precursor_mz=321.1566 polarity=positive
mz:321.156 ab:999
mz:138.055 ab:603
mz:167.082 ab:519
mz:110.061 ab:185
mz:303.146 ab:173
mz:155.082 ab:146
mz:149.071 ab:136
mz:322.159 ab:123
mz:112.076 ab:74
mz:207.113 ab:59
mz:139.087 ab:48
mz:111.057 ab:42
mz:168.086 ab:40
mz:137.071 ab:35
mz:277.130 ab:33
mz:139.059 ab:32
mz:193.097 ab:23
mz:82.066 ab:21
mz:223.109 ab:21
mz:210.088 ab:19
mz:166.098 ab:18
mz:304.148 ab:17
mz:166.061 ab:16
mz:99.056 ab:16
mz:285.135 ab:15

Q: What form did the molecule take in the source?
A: [M+H]+
Q: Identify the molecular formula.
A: C15H20N4O4
Q: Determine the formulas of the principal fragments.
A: 167.082 C8H11N2O2+; 138.055 C7H8NO2+; 110.061 C6H8NO+
Q: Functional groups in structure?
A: amide, pyrazole
Q: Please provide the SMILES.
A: CCc1nc(C)c(C(=O)NC2COCC2Oc2cnn(C)c2)o1
Q: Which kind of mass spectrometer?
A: Bruker timsTOF Pro 2
Q: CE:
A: 20 eV
Q: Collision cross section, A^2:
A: 176.4
